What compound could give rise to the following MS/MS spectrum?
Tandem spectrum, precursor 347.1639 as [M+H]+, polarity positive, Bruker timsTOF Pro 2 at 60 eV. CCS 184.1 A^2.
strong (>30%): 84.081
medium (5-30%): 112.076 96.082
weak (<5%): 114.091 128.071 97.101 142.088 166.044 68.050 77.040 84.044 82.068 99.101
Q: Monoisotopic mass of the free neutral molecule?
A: 346.1562
Q: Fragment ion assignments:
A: 112.076 C6H10NO+, 96.082 C6H10N+, 84.081 C5H10N+
Q: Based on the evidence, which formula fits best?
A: C15H26N2O5S
Q: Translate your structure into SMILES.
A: CC1CCC(NS(=O)(=O)CC(=O)N2CCCCC2C(=O)O)CC1
